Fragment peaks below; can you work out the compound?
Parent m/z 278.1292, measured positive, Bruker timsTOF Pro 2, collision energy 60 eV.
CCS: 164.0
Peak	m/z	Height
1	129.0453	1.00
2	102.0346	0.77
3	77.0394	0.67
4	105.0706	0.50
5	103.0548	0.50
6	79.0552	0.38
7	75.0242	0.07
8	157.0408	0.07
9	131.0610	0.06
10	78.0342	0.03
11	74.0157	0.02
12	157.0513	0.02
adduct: [M+H]+
formula: C17H15N3O
smiles: O=C(NCCc1ccccc1)c1ccc2nccnc2c1
